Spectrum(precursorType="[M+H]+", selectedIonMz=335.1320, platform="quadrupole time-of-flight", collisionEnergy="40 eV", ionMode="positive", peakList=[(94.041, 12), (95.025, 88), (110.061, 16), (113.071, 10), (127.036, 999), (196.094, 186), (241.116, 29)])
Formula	C16H16F2N4O2
Smiles	O=C(NC1CCCN(Cc2ccc(F)cc2F)C1=O)c1cc[nH]n1
